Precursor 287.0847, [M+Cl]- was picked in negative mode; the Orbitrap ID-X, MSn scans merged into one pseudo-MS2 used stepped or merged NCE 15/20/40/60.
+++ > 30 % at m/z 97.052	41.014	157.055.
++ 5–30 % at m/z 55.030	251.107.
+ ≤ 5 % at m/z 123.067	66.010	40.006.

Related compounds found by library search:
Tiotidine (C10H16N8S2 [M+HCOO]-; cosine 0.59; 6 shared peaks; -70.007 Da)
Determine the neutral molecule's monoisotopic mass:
252.1157
Possible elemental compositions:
C10H16N6S (-1.7 ppm), C11H22Cl2N2 (-2.8 ppm), C9H20N2O4S (+3.7 ppm); 10 CHNOPSFCl formulas within 5 ppm
What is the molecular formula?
C10H16N6S
Chemical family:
Imidazoles
Annotated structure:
C(CNC(=NC)NC#N)SCc1nc[nH]c1C
Proposed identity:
cimetidine
